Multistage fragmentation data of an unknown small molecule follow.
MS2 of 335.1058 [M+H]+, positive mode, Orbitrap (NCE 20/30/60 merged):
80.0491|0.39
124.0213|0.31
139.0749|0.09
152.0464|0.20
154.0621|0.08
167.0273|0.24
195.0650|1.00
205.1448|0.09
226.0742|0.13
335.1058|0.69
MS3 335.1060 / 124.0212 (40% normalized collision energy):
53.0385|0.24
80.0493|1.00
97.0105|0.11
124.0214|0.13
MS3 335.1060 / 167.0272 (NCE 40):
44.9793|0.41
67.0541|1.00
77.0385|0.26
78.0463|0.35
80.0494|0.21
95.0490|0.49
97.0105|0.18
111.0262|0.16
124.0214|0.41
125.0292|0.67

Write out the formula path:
C16H19N2O4S+, minus C10H13NO4 gives C6H6NS+
C16H19N2O4S+, minus C9H12O3 gives C7H7N2OS+
Q: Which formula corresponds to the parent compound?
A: C16H18N2O4S
Q: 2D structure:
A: COc1cc(C(=O)NN=Cc2ccsc2C)cc(OC)c1OC
